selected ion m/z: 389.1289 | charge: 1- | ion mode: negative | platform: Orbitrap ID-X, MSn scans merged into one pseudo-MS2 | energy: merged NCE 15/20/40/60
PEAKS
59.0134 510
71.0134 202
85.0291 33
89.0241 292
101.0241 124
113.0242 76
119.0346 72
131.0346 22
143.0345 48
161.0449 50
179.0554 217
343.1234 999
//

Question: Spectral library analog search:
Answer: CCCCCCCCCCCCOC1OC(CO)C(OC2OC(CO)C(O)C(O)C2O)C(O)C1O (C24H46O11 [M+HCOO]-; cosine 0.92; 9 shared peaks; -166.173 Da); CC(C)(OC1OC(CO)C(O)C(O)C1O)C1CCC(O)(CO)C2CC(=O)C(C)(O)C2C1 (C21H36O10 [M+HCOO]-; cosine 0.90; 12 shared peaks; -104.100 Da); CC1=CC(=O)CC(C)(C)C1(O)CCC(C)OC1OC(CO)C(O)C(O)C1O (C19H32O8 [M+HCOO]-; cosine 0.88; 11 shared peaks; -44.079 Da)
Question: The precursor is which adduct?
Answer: [M+HCOO]-
Question: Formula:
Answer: C12H24O11
Question: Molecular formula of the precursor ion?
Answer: C13H25O13-
Question: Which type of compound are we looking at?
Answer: Lipids and lipid-like molecules > Fatty Acyls > Fatty acyl glycosides
Question: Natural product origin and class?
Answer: Carbohydrates / Saccharides / Disaccharides
Question: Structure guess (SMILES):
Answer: OCC(O)C(O)C(OC1OC(CO)C(O)C(O)C1O)C(O)CO
Question: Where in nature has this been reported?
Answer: Helianthus annuus
